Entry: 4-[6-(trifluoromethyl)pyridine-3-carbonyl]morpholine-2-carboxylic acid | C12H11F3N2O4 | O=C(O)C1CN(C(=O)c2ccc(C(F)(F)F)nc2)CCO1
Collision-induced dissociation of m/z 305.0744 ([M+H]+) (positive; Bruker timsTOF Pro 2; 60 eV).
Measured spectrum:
146.0214 [999] C6H3F3N+ / 127.0231 [540] C6H3F2N+ / 128.0309 [516] C6H4F2N+ / 101.0204 [254] / 126.0153 [241] C6H2F2N+ / 96.0243 [180] / 78.0342 [133] C5H4N+ / 156.0269 [123] / 174.0165 [104] C7H3F3NO+ / 176.0322 [83] C7H5F3NO+ / 100.0116 [63] / 155.0180 [61] C7H3F2NO+ / 75.0047 [53] / 148.0371 [46] C6H5F3N+ / 117.0450 [42] C7H5N2+ / 102.0153 [30]
